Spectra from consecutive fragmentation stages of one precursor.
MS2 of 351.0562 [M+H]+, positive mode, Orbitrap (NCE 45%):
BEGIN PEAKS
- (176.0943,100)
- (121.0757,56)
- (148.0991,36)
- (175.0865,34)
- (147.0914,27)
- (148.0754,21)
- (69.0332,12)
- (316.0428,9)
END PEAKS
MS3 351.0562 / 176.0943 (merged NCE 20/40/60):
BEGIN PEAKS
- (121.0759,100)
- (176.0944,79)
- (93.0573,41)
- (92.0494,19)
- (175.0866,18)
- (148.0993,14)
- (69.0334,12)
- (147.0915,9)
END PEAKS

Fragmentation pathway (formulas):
C16H16ClN2O3S+, minus C6H4ClO2S gives C10H12N2O+
{"formula": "C16H15ClN2O3S", "smiles": "O=C1CCCN1c1cccc(NS(=O)(=O)c2cccc(Cl)c2)c1"}
